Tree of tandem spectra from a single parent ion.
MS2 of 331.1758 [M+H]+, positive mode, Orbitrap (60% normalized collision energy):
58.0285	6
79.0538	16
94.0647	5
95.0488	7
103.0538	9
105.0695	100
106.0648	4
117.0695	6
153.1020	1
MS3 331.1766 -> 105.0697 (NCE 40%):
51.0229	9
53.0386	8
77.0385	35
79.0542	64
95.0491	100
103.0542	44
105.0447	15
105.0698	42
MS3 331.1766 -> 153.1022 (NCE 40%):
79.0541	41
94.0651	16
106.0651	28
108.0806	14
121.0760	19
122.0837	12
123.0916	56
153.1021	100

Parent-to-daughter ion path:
C17H23N4O3+ -(C9H14N4O3)-> C8H9+
{"formula": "C17H22N4O3", "smiles": "CC(NC(=O)Cn1cc(C2(O)CCOCC2)nn1)c1ccccc1"}
